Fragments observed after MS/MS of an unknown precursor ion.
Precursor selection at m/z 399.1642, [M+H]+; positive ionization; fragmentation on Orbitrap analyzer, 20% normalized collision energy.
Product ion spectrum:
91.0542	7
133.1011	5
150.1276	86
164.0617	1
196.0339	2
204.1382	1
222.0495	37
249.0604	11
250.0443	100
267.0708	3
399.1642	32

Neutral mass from [M+H]+: 399.1642 - 1.0073 = 398.1569 Da.
Taking C21H23FN4OS from the 65 candidates at 5 ppm (-1.9 ppm error, RDBE 12).
Main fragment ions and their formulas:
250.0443 C11H9FN3OS+, loss of C10H15N
249.0604 C11H10FN4S+, loss of C10H14O
222.0495 C10H9FN3S+, loss of C11H15NO
150.1276 C10H16N+, loss of C11H8FN3OS
91.0542 C7H7+, loss of C14H17FN4OS; benzyl/tropylium
Possible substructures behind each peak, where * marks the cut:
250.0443 *C(=O)C(C)Sc1n[nH]c(-c2ccccc2F)n1
222.0495 *C(C)Sc1n[nH]c(-c2ccccc2F)n1
150.1276 *NC(C)CCc1ccccc1
91.0542 *Cc1ccccc1
Assigned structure CC(CCc1ccccc1)NC(=O)C(C)Sc1n[nH]c(-c2ccccc2F)n1; molecular formula C21H23FN4OS.
Closely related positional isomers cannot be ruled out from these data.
